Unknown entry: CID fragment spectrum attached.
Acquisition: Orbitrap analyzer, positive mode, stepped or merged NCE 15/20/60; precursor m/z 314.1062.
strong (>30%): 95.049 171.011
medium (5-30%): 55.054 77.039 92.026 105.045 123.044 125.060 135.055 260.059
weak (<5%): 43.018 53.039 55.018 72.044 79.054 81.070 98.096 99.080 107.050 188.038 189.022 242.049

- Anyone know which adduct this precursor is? [M+H]+
- Neutral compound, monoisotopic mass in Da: 313.0984
- Report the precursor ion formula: C14H20NO5S+
- Base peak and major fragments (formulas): 260.059 C10H14NO5S+; 171.011 C7H7O3S+; 125.060 C7H9O2+; 123.044 C7H7O2+; 95.049 C6H7O+; 92.026 C6H4O+; 77.039 C6H5+; 55.054 C4H7+
- Assign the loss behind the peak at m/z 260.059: C4H6
- Is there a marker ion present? 77.039 = phenyl
- What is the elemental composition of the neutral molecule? C14H19NO5S
- What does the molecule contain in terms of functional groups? amide, methoxy, sulfonamide, benzene ring
- Translate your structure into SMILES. COc1ccc(S(=O)(=O)NC(=O)C(C)OCC2CC2)cc1
